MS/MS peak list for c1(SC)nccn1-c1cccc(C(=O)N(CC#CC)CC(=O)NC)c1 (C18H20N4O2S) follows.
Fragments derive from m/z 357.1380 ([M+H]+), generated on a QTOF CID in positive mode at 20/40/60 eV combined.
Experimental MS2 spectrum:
Product m/z;Abundance
174.0257;30
175.0333;17
189.0492;25
190.0566;30
217.0441;90
246.0705;18
298.1016;21
357.1383;100
